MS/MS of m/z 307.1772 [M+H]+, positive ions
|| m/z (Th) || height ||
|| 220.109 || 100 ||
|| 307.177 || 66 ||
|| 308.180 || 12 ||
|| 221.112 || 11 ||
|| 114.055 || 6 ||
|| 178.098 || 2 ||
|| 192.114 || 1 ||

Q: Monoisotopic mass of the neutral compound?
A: 306.1692
Q: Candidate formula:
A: C15H22N4O3
Q: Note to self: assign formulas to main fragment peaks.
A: 220.109 C11H14N3O2+; 114.055 C5H8NO2+
Q: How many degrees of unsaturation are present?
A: 7
Q: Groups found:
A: methoxy, urea, pyridine, piperazine, morpholine
Q: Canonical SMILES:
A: N1(c2ccc(OC)cn2)CCN(C(=O)N2CCOCC2)CC1
Q: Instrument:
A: Bruker timsTOF Pro 2
Q: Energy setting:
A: 20 eV
Q: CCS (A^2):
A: 169.2
